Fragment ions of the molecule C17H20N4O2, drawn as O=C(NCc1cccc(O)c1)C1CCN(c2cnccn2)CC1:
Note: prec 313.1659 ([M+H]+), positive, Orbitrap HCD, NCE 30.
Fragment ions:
71.0602/5
107.0490/16
108.0554/25
162.1023/44
190.0973/100
216.1017/3
272.0802/2
313.1656/27
